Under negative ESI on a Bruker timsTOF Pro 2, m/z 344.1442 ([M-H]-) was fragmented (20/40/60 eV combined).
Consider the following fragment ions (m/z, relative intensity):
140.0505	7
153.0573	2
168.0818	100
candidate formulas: C18H23N3O2S (+1.1 ppm), C13H24ClN7S (+3.6 ppm), C12H26Cl2FN5O (+4.7 ppm), C13H29FNO4PS (-7.0 ppm), C11H24FN3O8 (-9.5 ppm); 56 CHNOPSFCl formulas within 10 ppm
formula: C18H23N3O2S
smiles: O=S(=O)(N1CC=C(c2c[nH]c3ccccc23)CC1)N1CCCCC1
